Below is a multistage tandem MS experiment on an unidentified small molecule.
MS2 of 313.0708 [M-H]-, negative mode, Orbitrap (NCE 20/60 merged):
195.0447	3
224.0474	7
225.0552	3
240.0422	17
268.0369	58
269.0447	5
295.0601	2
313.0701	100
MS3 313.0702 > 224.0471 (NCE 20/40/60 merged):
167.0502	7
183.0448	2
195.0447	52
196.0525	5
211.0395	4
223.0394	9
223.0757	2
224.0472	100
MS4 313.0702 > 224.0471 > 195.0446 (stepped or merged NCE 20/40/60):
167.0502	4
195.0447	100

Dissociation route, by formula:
C17H13O6- -(C3H5O3)-> C14H8O3- -(CHO)-> C13H7O2-
Q: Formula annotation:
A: C17H14O6
Q: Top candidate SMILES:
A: CC(O)Cc1cc(O)c2c(c1)C(=O)c1cc(O)cc(O)c1C2=O
Q: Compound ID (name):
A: 1,3,8-trihydroxy-6-[(2S)-2-hydroxypropyl]anthracene-9,10-dione
